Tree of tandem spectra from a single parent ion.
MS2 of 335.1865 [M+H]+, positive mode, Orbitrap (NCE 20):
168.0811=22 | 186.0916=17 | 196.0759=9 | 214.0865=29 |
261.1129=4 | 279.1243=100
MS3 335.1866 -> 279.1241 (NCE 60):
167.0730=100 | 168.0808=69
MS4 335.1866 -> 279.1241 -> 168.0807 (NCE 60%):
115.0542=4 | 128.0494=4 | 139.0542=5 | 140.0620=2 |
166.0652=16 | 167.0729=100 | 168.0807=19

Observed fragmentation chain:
C20H23N4O+ -(C4H8)-> C16H15N4O+ -(C4H5N3O)-> C12H10N+
FORMULA: C20H22N4O
SMILES: N(C(=O)c1nc2ccccc2cc1C1CC1)c1ccnn1C(C)(C)C
